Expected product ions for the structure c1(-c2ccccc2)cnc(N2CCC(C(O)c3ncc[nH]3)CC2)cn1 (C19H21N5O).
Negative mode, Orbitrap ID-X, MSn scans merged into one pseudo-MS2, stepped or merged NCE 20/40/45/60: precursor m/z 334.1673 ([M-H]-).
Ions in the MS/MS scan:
334.167 ... 1000; 170.072 ... 827; 95.025 ... 697; 266.083 ... 390
133.077 ... 274; 67.030 ... 205; 143.061 ... 181; 116.051 ... 141
